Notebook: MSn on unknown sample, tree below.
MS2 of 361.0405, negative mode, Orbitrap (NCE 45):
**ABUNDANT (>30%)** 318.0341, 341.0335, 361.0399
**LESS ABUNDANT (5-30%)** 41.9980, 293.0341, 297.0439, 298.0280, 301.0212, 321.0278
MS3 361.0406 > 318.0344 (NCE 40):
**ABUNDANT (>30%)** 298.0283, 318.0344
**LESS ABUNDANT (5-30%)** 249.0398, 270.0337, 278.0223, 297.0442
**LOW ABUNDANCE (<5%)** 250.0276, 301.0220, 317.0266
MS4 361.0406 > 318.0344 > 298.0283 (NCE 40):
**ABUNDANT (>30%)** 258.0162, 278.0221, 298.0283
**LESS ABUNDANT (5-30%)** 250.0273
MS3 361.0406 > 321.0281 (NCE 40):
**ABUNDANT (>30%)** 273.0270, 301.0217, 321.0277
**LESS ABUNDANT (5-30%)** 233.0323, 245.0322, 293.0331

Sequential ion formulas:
C15H7F6N2O2- -(CHNO)-> C14H6F6NO- -(FH)-> C14H5F5NO-
C15H7F6N2O2- -(F2H2)-> C15H5F4N2O2-
Q: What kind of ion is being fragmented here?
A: [M-H]-
Q: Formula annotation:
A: C15H8F6N2O2
Q: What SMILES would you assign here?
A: O=c1[nH]c2cc(C(F)(F)F)ccc2n1-c1cc(C(F)(F)F)ccc1O
